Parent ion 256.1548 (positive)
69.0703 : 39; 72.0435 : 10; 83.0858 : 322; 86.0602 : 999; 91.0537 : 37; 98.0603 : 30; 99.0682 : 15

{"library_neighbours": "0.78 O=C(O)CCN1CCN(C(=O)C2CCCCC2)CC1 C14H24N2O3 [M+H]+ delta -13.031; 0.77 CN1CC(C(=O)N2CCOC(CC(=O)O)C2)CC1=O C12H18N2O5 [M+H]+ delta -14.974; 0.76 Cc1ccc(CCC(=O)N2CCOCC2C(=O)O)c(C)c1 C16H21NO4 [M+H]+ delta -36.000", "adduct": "[M+H]+", "formula": "C13H21NO4", "fragments": "98.0603 C5H8NO+; 91.0537 C7H7+; 86.0602 C4H8NO+; 83.0858 C6H11+; 69.0703 C5H9+", "smiles": "C=C(C)CC(C)C(=O)N1CCOCC1CC(=O)O", "instrument": "Bruker timsTOF Pro 2", "collision_energy": "60 eV", "ccs": "153.4"}
